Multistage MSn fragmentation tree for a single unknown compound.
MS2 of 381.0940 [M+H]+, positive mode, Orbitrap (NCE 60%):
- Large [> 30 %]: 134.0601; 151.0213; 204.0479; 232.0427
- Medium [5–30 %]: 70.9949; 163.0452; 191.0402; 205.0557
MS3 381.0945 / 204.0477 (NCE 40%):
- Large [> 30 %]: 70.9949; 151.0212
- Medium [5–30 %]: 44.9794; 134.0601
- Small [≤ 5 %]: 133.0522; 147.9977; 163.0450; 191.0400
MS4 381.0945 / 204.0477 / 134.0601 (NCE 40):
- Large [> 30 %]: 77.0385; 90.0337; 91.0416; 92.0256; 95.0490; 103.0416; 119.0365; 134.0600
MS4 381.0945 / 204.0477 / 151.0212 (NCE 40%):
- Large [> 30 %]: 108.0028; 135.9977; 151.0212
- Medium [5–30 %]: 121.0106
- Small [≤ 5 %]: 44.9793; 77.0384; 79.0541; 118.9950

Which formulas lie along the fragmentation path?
C17H21N2O4S2+, minus C6H11NO3S gives C11H10NOS+, minus C3H3N gives C8H7OS+
Q: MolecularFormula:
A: C17H20N2O4S2
Q: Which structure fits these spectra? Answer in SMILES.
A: c1(C)nc(-c2cccc(OC)c2)sc1C(=O)NC(CCSC)C(=O)O
Q: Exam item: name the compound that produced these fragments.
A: (2S)-2-[[2-(3-methoxyphenyl)-4-methyl-1,3-thiazole-5-carbonyl]amino]-4-methylsulfanylbutanoic acid
